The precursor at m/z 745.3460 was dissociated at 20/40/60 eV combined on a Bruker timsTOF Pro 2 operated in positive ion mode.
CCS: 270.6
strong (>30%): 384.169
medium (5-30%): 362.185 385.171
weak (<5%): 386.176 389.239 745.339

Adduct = [2M+Na]+
Formula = C22H23N3O2
